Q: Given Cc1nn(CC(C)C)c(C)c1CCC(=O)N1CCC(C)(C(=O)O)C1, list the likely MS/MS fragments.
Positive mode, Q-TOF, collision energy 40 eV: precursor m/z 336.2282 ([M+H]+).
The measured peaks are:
165.140:100 109.077:61 130.087:11 207.150:10 151.087:7 336.230:7 112.077:7 84.082:6 280.167:3
Ion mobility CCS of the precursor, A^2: 181.2
